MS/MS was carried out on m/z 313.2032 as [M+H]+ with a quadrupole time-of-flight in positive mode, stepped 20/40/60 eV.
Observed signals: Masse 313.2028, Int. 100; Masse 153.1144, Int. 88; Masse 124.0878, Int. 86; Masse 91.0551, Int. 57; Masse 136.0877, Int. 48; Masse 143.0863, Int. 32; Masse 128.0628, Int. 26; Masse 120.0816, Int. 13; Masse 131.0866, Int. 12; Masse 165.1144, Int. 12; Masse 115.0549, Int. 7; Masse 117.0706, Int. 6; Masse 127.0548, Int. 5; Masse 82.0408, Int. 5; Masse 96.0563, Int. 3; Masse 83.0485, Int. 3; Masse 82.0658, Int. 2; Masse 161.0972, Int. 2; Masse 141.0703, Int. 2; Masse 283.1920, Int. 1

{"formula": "C18H24N4O", "smiles": "c1ccc(C(NCc2nnc3n2CCCC3)C2CCOC2)cc1"}
